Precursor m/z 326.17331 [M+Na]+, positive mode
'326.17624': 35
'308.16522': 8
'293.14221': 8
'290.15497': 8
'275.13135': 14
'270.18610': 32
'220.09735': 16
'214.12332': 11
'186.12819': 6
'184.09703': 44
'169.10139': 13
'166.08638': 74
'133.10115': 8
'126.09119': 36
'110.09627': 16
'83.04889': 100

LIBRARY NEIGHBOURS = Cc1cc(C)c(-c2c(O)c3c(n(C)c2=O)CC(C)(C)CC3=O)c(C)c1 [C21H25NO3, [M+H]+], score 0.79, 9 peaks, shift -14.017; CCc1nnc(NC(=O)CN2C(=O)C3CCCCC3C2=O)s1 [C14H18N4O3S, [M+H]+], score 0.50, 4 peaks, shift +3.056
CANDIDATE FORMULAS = C11H25N7OS (-0.1 ppm), C18H25NO3 (+2.1 ppm), C16H27F2NS (+2.8 ppm), C8H23F2N7O3 (+3.4 ppm), C13H26ClN5O (+5.0 ppm); 6 CHNOPSFCl formulas within 5 ppm
FORMULA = C18H25NO3
PRECURSOR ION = C18H25NNaO3+
FRAGMENTS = 220.09735 C12H14NO3+, 214.12332 C14H16NO+, 186.12819 C13H16N+, 166.08638 C9H12NO2+, 126.09119 C7H12NO+, 110.09627 C7H12N+, 83.04889 C5H7O+
INSTRUMENT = Orbitrap ID-X
COLLISION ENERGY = NCE 60
